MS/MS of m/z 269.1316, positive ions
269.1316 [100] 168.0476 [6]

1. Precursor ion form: [M+H]+
2. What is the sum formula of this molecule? C13H20N2O2S
3. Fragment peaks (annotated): 168.0476 C8H10NOS+
4. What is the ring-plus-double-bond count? 5
5. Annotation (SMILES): N(CC1CCCO1)C(=O)c1cnc(C(C)(C)C)s1
6. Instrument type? Orbitrap ID-X
7. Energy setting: NCE 20%
